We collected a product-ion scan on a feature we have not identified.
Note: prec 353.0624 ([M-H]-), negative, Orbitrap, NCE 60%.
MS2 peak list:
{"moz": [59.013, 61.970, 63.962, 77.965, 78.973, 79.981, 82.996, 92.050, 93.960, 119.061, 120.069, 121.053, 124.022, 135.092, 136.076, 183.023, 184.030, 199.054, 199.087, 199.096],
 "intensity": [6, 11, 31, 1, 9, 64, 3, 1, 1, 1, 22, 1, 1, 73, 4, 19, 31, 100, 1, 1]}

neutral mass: 354.0708
precursor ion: C15H17N2O4S2-
fragments: 199.054 C8H11N2O2S-; 79.981 H2NO2S-; 63.962 O2S-
diagnostic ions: 59.013 = acetate or sugar cross-ring ion
formula: C15H18N2O4S2
rdbe: 8
groups: carboxylic acid, aniline nitrogen, sulfonamide, benzene ring, thiophene
smiles: N(C(CC(=O)O)c1cccs1)S(=O)(=O)c1cccc(N(C)C)c1
